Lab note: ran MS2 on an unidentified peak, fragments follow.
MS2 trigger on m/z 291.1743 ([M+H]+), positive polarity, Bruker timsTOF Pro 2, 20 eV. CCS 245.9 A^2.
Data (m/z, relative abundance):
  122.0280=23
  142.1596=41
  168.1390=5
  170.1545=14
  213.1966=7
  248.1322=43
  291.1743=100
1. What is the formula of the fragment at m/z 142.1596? C9H20N+
2. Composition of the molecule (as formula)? C13H26N2O3S
3. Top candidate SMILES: CCCC1CCCN(C(=O)C(C)NS(C)(=O)=O)CC1
4. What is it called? N-[1-oxo-1-(4-propylazepan-1-yl)propan-2-yl]methanesulfonamide
